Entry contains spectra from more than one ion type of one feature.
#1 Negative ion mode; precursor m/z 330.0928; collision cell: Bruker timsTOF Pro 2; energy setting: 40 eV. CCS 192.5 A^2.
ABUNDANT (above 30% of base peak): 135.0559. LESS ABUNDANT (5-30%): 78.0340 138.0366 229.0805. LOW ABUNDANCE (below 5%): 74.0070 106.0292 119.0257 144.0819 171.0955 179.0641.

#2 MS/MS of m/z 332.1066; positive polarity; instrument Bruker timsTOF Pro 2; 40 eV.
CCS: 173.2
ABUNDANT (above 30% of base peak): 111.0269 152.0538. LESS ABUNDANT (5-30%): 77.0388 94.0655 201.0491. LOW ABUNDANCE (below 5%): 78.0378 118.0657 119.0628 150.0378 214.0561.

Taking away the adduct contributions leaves 331.1001 from 330.0928 as [M-H]-; 331.0993 from 332.1066 as [M+H]+.
formula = C16H17N3O3S
fragments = from the [M-H]- precursor, 179.0641 C9H11N2S-; 135.0559 C7H7N2O-; 119.0257 C6H3N2O-; 78.0340 C5H4N-
smiles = Cc1nc2c(s1)C(N(C)C(=O)c1cccc(C(=O)O)n1)CCC2
